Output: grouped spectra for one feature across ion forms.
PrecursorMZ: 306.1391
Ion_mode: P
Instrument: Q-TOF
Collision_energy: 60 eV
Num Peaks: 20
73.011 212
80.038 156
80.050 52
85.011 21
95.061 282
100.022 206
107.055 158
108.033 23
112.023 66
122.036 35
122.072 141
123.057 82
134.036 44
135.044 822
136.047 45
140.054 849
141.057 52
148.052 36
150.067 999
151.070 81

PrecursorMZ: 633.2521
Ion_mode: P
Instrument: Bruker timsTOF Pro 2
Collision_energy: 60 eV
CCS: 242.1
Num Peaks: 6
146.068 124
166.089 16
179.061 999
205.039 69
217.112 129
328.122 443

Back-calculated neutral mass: 305.1318 from 306.1391 as [M+H]+, 305.1314 from 633.2521 as [2M+Na]+.
1. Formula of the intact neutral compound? C14H19N5OS
2. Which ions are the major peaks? from the [2M+Na]+ precursor, 179.061 C7H12N2NaS+
3. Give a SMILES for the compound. CCc1ncc(NC(=O)NC(C)(C)c2ncc(C)s2)cn1
